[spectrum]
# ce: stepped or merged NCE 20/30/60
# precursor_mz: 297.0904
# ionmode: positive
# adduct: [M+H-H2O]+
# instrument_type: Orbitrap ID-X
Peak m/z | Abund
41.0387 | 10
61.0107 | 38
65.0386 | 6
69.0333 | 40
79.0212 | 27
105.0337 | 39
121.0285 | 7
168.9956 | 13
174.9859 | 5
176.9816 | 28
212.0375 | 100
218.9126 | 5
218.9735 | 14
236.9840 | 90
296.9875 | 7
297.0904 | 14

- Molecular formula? C13H18N2O5S
- Which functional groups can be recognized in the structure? carboxylic acid; amide; sulfonamide; benzene ring
- Annotated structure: CC(CNC(=O)c1cccc(S(=O)(=O)N(C)C)c1)C(=O)O
